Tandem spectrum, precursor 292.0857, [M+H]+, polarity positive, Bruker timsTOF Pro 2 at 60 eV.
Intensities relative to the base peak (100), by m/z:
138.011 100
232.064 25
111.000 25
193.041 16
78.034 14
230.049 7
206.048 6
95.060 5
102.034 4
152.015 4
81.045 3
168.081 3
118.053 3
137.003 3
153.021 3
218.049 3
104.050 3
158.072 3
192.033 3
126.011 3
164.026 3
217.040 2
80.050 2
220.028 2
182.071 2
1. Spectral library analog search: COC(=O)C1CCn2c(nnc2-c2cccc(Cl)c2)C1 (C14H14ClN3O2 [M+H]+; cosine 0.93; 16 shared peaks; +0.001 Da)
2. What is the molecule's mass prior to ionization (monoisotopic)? 291.0775
3. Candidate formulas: C9H11F2N5O4 (+1.8 ppm), C14H14ClN3O2 (+3.3 ppm), C10H18N3O3PS (-7.6 ppm), C9H12ClF2N7 (-9.1 ppm); 42 CHNOPSFCl formulas within 10 ppm
4. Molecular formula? C14H14ClN3O2
5. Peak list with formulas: 232.064 C12H11ClN3+, 230.049 C12H9ClN3+, 218.049 C11H9ClN3+, 206.048 C10H9ClN3+, 111.000 C6H4Cl+
6. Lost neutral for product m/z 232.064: C2H4O2
7. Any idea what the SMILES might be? COC(=O)C1CCc2nnc(-c3cccc(Cl)c3)n2C1
